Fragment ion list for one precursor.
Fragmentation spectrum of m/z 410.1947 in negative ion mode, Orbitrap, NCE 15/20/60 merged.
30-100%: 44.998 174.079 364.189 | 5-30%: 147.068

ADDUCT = [M+HCOO]-
NEUTRAL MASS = 365.1964
PRECURSOR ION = C20H24N7O3-
NEUTRAL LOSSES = CH2O2 (formic acid from the adduct) to 364.189
FORMULA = C19H23N7O
SMILES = Cc1cc(N2CCN(C(=O)c3ccc(N(C)C)cc3)CC2)nc2nncn12
NAME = N,N-DIMETHYL-4-(4-{5-METHYL-[1,2,4]TRIAZOLO[4,3-A]PYRIMIDIN-7-YL}PIPERAZINE-1-CARBONYL)ANILINE
